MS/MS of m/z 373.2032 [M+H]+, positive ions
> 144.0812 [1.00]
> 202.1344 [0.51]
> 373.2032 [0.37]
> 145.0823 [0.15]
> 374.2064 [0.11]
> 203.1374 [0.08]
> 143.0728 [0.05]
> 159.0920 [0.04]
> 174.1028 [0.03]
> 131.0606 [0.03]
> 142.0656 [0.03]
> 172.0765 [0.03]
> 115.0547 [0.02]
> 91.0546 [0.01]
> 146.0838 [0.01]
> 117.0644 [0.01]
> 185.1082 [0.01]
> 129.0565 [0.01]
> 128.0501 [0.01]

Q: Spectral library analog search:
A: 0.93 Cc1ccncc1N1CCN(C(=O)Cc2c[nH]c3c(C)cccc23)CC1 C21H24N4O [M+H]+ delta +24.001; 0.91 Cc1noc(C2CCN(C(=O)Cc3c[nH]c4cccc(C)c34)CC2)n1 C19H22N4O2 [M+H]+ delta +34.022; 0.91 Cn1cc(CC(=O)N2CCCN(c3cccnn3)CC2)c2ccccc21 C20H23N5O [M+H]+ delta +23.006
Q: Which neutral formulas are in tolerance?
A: C23H24N4O (+2.5 ppm), C13H22F2N10O (+3.5 ppm), C10H26F2N10OS (-5.5 ppm); 60 CHNOPSFCl formulas within 10 ppm
Q: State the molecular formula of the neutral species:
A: C23H24N4O
Q: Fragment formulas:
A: 202.1344 C12H16N3+; 174.1028 C10H12N3+; 159.0920 C10H11N2+; 144.0812 C10H10N+; 143.0728 C10H9N+
Q: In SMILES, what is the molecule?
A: Cc1cccc2c(CC(=O)N3CCCN(c4ccccc4C#N)CC3)c[nH]c12
Q: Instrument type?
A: Bruker timsTOF Pro 2
Q: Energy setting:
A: 20/40/60 eV combined
Q: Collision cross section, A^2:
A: 191.3
